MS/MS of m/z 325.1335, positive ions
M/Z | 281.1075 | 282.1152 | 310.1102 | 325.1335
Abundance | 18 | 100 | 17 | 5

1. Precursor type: [M+H]+
2. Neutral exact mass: 324.1263
3. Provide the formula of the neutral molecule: C22H16N2O
4. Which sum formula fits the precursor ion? C22H17N2O+
5. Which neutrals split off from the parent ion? CH3 (a methyl radical) to 310.1102
6. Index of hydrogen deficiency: 16
7. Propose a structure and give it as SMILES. COc1ccc2[nH]c3c(-c4cccc5ccccc45)nccc3c2c1
8. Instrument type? Orbitrap ID-X
9. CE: NCE 60%
